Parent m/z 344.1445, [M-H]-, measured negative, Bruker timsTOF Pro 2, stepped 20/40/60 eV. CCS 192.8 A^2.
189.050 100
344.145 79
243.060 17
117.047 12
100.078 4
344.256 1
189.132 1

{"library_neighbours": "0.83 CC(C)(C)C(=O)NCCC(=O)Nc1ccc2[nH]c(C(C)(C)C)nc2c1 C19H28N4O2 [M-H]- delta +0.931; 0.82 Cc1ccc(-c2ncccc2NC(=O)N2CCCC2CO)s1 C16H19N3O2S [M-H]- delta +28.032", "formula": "C18H23N3O2S", "smiles": "CC(C)(C)C(=O)NCCC(=O)Nc1cccc(-c2nc(C)cs2)c1"}
